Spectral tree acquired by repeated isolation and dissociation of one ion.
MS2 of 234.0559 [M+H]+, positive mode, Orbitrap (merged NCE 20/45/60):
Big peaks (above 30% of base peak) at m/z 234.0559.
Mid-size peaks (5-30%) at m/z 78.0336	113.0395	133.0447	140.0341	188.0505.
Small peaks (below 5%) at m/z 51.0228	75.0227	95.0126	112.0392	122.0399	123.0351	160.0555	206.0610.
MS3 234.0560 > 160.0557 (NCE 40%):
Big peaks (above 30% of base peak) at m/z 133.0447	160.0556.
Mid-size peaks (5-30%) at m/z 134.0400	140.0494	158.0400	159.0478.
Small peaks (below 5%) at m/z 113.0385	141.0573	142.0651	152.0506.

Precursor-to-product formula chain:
C12H9FNO3+ -(C2H2O3)-> C10H7FN+
formula	C12H8FNO3
smiles	O=C(O)c1ccc(=O)n(-c2cccc(F)c2)c1
